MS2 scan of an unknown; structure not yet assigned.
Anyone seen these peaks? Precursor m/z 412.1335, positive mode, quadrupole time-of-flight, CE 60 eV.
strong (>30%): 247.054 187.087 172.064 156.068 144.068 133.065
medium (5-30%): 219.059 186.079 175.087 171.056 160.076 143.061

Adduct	[M+H]+
Formula	C21H21N3O4S
Smiles	CCOc1ccc(NC(=O)CSc2nccn(-c3ccc(OC)cc3)c2=O)cc1
